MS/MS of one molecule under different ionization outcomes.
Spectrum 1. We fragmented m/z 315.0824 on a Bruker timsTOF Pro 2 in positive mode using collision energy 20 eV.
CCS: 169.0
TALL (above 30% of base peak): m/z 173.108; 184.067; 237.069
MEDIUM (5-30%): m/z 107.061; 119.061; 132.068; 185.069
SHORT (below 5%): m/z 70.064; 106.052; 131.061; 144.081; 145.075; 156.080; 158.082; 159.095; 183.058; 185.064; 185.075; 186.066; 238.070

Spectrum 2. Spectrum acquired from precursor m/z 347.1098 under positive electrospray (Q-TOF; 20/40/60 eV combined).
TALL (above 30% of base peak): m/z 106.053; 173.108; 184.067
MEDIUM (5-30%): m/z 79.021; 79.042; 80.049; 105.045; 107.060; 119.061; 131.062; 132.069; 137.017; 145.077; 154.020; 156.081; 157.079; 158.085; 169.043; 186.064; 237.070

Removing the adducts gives 346.1013 from 315.0824 as [M+H-CH3OH]+, 346.1025 from 347.1098 as [M+H]+.
FORMULA: C14H22N2O4S2
FRAGMENTS: from the [M+H]+ precursor, 184.067 C8H12N2OS+, 169.043 C7H9N2OS+, 157.079 C7H13N2S+, 137.017 C6H5N2S+, 79.021 C2H7OS+
SMILES: COC(CS(=O)(=O)Nc1ccccc1N=S(C)(C)=O)C1CC1
